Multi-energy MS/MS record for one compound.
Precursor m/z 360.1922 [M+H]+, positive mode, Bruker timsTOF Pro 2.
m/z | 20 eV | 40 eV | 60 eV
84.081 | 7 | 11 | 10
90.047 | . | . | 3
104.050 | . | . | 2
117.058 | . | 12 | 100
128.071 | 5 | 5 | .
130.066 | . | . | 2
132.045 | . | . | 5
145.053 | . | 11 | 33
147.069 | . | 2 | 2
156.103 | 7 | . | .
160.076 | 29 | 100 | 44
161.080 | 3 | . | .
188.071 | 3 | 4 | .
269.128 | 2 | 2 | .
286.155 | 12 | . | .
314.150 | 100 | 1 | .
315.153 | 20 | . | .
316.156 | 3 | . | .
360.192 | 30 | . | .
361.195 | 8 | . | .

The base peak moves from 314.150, C17H20N3O3+, at the lowest energy to 117.058, C8H7N+, at the highest.
Main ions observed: 314.150 C17H20N3O3+; 286.155 C16H20N3O2+; 160.076 C10H10NO+; 145.053 C9H7NO+; 117.058 C8H7N+; 84.081 C5H10N+. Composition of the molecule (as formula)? C19H25N3O4. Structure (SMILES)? O=C(Cn1ccc2cc(OC)ccc21)NC1CCN(C(=O)OCC)CC1.
